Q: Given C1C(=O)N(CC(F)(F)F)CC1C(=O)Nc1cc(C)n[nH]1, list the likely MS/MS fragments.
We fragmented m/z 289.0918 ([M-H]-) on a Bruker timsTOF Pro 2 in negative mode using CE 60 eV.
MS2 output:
INTENSE (> 30 %): 96.0569; 122.0364
MODERATE (5–30 %): 103.9952; 106.0413; 112.0207; 132.0574; 152.0151
FAINT (≤ 5 %): 76.0004; 76.0190; 78.0344; 109.0400; 150.0676
